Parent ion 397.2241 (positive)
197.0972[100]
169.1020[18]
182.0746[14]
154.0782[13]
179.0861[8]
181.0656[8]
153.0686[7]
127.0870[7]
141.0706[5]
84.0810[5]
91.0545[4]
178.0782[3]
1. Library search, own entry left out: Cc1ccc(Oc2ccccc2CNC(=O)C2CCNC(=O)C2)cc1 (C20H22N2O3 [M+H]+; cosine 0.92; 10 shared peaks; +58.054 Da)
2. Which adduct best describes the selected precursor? [M+H]+
3. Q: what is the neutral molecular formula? C22H28N4O3
4. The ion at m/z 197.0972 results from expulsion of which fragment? C8H16N4O2
5. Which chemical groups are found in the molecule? urea; benzene ring; piperidine
6. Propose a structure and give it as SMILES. CNC(=O)NC1CCN(C(=O)NCc2ccc(C)cc2Oc2ccccc2)CC1
7. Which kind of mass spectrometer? Bruker timsTOF Pro 2
8. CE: stepped 20/40/60 eV
9. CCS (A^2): 198.8
